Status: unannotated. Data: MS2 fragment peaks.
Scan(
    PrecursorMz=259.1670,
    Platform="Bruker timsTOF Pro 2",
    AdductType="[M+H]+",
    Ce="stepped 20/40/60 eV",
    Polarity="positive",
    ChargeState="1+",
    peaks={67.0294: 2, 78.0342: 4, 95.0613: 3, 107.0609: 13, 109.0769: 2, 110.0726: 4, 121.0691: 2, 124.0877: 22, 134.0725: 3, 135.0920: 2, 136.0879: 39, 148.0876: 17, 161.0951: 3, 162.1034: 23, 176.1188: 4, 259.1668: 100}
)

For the [M+H]+ case the neutral comes to 259.1670 - 1.0073 = 258.1597 Da.
8 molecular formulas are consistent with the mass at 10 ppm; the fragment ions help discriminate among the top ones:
C13H18N6 +1.7 ppm, 98%
C10H19FN6O -2.8 ppm, 68%
C12H22N2O4 +6.8 ppm, 51%
C17H22O2 -8.7 ppm, 78%
m/z 107.0609 fits C6H7N2+ from C13H18N6 but has no sub-formula in C17H22O2.
Fragment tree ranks C13H18N6 first (+1.7 ppm, RDBE 8).
Main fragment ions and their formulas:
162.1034 C9H12N3+, loss of C4H7N3
148.0876 C8H10N3+, loss of C5H9N3
136.0879 C7H10N3+, loss of C6H9N3
124.0877 C6H10N3+, loss of C7H9N3
107.0609 C6H7N2+, loss of C7H12N4
Identified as Cc1cc(C)nc(NC2CCc3nc(C)nn3C2)n1 (molecular formula C13H18N6).
